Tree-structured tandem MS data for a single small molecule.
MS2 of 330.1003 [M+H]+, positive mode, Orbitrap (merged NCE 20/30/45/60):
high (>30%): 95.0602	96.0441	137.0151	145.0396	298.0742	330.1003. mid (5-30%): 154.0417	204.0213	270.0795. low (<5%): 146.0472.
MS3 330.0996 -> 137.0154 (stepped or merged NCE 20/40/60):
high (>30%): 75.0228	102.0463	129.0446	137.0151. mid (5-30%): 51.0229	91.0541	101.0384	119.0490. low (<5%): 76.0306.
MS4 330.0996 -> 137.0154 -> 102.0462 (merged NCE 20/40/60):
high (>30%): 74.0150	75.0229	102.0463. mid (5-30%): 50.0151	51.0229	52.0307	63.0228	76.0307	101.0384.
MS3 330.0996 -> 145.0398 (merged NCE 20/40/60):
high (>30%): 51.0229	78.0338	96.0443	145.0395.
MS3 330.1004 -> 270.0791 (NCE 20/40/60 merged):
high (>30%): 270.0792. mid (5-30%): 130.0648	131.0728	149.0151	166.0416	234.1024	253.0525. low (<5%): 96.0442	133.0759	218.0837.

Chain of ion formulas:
C17H17ClN3O2+ -(C9H11N3O2)-> C8H6Cl+ -(Cl)-> C8H6+
C17H17ClN3O2+ -(C9H12ClNO)-> C8H5N2O+
C17H17ClN3O2+ -(C2H4O2)-> C15H13ClN3+
Formula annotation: C17H16ClN3O2. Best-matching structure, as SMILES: c1c(NCC(OC)c2ccccc2Cl)nc2ccccn2c1=O. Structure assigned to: 2-{[2-(2-chlorophenyl)-2-methoxyethyl]amino}-4H-pyrido[1,2-a]pyrimidin-4-one.
